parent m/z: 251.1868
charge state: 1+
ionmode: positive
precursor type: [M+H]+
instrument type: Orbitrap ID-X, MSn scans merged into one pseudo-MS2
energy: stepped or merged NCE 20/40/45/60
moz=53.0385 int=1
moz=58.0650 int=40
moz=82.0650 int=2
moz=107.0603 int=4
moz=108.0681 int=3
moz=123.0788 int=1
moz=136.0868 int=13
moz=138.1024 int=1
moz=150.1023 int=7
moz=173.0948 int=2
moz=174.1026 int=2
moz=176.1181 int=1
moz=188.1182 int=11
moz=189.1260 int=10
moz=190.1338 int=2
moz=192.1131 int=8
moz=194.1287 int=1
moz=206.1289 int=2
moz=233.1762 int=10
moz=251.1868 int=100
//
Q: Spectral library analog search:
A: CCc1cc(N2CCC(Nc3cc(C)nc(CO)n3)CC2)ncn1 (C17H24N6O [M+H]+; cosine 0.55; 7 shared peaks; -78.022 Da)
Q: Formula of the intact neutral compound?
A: C13H22N4O
Q: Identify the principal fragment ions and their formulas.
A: 188.1182 C11H14N3+, 136.0868 C7H10N3+, 58.0650 C3H8N+
Q: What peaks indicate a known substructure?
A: 58.0650 = dimethyliminium
Q: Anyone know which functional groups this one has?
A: alcohol; tertiary amine; pyrrolidine; pyrimidine
Q: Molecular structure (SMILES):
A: C(N(C)C)C1(O)CCN(c2cc(CC)ncn2)C1
